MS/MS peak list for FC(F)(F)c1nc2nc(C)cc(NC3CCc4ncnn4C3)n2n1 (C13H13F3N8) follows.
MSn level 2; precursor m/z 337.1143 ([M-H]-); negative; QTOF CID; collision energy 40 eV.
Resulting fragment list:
119.037 Th / 12, 151.024 Th / 33, 175.023 Th / 10, 188.032 Th / 39, 214.035 Th / 8 C7H3F3N5-, 215.043 Th / 61, 216.050 Th / 100 C7H5F3N5-, 337.115 Th / 31 C13H12F3N8-
Ion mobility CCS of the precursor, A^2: 176.5
